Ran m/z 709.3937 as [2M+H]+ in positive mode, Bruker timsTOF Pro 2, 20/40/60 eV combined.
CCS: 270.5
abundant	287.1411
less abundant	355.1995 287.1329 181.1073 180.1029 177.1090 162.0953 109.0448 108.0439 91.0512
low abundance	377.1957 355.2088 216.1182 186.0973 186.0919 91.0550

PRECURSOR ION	C42H53N4O6+
DIAGNOSTIC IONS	91.0550 = benzyl/tropylium
FORMULA	C21H26N2O3
RDBE	10
GROUPS	amide; benzene ring; pyridine
SMILES	CC(OCc1ccccc1)C(=O)NCc1cccnc1OC1CCCC1
